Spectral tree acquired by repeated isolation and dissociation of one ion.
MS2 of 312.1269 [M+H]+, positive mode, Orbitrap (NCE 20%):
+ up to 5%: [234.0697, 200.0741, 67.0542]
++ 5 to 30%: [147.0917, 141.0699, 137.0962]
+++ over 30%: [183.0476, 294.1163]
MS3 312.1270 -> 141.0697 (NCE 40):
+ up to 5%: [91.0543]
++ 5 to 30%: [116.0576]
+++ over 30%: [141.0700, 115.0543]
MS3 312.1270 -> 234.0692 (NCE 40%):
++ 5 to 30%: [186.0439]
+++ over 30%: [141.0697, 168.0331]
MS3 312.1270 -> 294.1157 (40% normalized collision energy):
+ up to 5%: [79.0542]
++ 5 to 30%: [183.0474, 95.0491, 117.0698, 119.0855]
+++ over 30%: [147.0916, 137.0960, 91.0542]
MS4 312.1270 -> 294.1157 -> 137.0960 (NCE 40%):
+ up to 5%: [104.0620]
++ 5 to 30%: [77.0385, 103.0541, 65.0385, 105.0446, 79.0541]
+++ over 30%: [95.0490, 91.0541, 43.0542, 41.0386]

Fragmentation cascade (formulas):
C15H22NO4S+ -(C2H8NO2)-> C13H14O2S+
C15H22NO4S+ -(H2O)-> C15H20NO3S+
{"formula": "C15H21NO4S", "smiles": "c1(S(=O)(=O)NC2CCC(C(=O)O)C2)ccc(C(C)C)cc1"}
